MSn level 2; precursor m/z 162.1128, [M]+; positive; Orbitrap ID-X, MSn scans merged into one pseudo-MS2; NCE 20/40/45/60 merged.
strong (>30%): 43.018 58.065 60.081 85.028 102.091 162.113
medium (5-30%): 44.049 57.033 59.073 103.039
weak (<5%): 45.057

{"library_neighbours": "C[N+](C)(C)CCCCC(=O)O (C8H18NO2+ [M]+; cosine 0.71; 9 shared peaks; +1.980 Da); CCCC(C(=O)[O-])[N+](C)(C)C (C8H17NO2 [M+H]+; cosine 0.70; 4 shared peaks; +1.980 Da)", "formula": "C7H16NO3+", "class": "Quaternary ammonium salts", "np_class": "Fatty acids > Fatty esters", "name": "L-carnitine", "smiles": "C[N+](C)(C)CC(O)CC(=O)O", "reported_from": "Homo sapiens, Caenorhabditis elegans"}
